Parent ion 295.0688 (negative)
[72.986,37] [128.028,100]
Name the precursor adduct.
[M-H]-
Top-ranked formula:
C12H16N4OS2
Annotate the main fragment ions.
128.028 C4H6N3S-
Calculate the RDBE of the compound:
7
2D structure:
CCc1nnc(NC(=O)NC(C)(C)c2cccs2)s1
MS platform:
Bruker timsTOF Pro 2
Collision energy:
40 eV
CCS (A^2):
182.9
